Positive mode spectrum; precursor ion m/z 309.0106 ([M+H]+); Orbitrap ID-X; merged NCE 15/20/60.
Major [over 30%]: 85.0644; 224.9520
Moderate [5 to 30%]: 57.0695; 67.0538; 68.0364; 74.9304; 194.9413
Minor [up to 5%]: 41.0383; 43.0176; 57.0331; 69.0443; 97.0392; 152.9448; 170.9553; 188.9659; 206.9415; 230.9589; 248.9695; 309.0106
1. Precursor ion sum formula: C9H14IN2O2+
2. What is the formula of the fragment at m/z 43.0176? C2H3O+
3. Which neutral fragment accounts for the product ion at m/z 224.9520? C5H8O
4. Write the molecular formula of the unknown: C9H13IN2O2
5. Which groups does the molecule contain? alcohol, pyrazole
6. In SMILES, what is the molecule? C1CCOC(n2cc(CO)c(I)n2)C1
